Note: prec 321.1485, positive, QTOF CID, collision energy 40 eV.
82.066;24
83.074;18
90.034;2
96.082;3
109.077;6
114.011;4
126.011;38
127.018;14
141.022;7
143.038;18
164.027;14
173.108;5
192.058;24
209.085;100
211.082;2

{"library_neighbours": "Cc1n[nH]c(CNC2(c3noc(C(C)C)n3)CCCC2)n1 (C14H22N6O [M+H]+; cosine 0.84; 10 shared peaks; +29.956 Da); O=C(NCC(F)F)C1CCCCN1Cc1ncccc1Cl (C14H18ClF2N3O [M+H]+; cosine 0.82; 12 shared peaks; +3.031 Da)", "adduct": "[M+H]+", "formula": "C16H21ClN4O", "precursor_ion": "C16H22ClN4O+", "name": "N-[(4-chloropyridin-2-yl)methyl]-1-[5-(propan-2-yl)-1,2,4-oxadiazol-3-yl]cyclopentan-1-amine", "smiles": "CC(C)c1nc(C2(NCc3cc(Cl)ccn3)CCCC2)no1"}
